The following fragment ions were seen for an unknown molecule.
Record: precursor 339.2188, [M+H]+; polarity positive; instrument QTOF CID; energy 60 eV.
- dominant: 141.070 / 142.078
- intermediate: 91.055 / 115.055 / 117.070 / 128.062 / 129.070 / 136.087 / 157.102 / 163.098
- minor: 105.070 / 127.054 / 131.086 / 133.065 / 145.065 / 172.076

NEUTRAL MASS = 338.2107
PRECURSOR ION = C20H27N4O+
FRAGMENTS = 163.098 C8H11N4+; 142.078 C11H10+; 141.070 C11H9+; 129.070 C10H9+; 115.055 C9H7+
FORMULA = C20H26N4O
RDBE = 10
GROUPS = amide, benzene ring
SMILES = CCC(C)(C)c1ccccc1C(=O)N1CCn2c(nnc2C2CC2)C1
